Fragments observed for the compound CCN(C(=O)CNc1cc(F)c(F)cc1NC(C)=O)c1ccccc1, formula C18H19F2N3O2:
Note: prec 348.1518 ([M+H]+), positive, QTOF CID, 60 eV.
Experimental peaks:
ProductMz;RA;assignment
77.038;18.5;C6H5+
79.054;22.7;C6H7+
83.029;10.5;
91.055;30.4;C7H7+
93.057;9.6;C6H7N+
94.065;7.0;C6H8N+
106.065;69.6;C7H8N+
110.041;40.2;C6H5FN+
118.065;7.3;C8H8N+
128.031;15.2;C6H4F2N+
130.047;100.0;C6H6F2N+
134.097;19.8;C9H12N+
157.058;55.3;C7H7F2N2+
167.043;13.1;C8H5F2N2+
181.058;15.7;C9H7F2N2+
Ion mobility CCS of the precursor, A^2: 179.8
